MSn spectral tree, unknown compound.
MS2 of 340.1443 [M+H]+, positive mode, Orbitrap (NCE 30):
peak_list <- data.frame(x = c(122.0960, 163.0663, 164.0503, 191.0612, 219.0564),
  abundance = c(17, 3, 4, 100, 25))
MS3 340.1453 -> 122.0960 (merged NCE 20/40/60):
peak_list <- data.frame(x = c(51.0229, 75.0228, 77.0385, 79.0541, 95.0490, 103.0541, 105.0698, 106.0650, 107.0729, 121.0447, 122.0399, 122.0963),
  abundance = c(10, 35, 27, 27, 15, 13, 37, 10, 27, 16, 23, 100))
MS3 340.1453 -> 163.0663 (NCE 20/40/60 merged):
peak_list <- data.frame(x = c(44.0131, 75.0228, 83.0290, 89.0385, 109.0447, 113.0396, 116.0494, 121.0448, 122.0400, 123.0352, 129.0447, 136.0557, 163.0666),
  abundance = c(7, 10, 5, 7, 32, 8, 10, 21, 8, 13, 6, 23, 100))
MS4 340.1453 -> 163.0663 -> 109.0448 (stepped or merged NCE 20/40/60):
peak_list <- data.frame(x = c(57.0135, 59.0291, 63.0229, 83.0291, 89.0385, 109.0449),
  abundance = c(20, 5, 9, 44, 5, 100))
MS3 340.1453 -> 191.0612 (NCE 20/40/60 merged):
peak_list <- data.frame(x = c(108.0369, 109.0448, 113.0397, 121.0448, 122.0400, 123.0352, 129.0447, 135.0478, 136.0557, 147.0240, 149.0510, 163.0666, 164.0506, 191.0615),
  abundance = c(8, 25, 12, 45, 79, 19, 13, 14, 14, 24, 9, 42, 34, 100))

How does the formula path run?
C19H19FN3O2+ -(C11H7FN2O2)-> C8H12N+
C19H19FN3O2+ -(C10H11NO2)-> C9H8FN2+ -(C2H2N2)-> C7H6F+
C19H19FN3O2+ -(C9H11NO)-> C10H8FN2O+
Formula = C19H18FN3O2
Name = N-(2,5-DIMETHYLPHENYL)-2-[3-(4-FLUOROPHENYL)-5-OXO-2,5-DIHYDRO-1H-PYRAZOL-1-YL]ACETAMIDE
Smiles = Cc1ccc(C)c(NC(=O)Cn2[nH]c(-c3ccc(F)cc3)cc2=O)c1
